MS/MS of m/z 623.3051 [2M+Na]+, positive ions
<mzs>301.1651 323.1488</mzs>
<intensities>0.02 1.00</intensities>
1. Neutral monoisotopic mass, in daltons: 300.1586
2. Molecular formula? C16H20N4O2
3. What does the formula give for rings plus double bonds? 9
4. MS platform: Bruker timsTOF Pro 2
5. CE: 20 eV
6. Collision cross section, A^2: 246.6
